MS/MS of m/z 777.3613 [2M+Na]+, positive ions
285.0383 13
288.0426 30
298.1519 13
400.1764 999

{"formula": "C21H23N5O2", "smiles": "O=C(CN1CCCC(c2nnc[nH]2)C1)Nc1ccccc1Oc1ccccc1", "instrument": "Bruker timsTOF Pro 2", "collision_energy": "20/40/60 eV combined", "ccs": "275.4"}
